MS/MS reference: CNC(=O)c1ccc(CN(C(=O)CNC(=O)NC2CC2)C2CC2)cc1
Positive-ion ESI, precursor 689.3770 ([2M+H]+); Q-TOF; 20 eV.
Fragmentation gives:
data:
  345.1925: 100  # C18H25N4O3+
  262.1556: 8  # C14H20N3O2+
  205.1336: 3  # C12H17N2O+
CCS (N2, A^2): 250.6
